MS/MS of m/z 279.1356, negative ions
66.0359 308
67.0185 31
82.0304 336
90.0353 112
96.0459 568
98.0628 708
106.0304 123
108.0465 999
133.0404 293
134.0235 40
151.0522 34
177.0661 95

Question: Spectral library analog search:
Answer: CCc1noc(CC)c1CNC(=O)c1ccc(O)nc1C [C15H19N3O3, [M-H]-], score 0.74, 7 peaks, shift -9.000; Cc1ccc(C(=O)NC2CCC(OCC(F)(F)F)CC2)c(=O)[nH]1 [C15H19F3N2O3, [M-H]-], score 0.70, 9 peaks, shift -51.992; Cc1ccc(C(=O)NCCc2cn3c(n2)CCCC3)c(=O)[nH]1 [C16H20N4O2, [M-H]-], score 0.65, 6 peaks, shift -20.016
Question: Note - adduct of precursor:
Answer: [M-H]-
Question: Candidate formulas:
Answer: C14H20N2O4 (+2.0 ppm), C12H22F2N2OS (+2.8 ppm), C14H21ClN4 (-9.3 ppm); 18 CHNOPSFCl formulas within 10 ppm
Question: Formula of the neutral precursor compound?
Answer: C14H20N2O4
Question: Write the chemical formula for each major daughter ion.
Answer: 108.0465 C6H6NO-; 98.0628 C5H8NO-; 96.0459 C5H6NO-
Question: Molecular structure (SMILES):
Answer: CCOC(=O)CCC(C)NC(=O)c1ccc(C)[nH]c1=O
Question: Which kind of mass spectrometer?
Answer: Bruker timsTOF Pro 2
Question: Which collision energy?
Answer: 60 eV
Question: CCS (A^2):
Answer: 170.4
